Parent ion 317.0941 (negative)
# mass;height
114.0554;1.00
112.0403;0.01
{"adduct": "[M-H]-", "neutral_mass": "318.1016", "formula": "C16H15FN2O4", "groups": "carboxylic acid, amide, benzene ring, pyrrolidine, aryl fluoride", "smiles": "c1cc(-c2nc(CC(=O)N3CCCC3C(=O)O)co2)ccc1F", "instrument": "Bruker timsTOF Pro 2", "collision_energy": "60 eV", "ccs": "248.0"}
